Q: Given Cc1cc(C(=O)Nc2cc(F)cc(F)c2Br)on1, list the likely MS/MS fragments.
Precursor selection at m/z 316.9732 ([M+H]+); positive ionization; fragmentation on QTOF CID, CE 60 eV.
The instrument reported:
Strong, 30-100%: m/z 127.024 [C6H3F2N+], 185.936
Medium, 5-30%: m/z 100.012, 112.012 [C6H2F2+], 140.031 [C7H4F2N+], 155.019 [C7H3F2NO+], 178.931, 190.931 [C6H2BrF2+], 205.942 [C6H3BrF2N+]
Weak, 0-5%: m/z 99.004, 107.017, 110.925, 126.015 [C6H2F2N+], 134.925
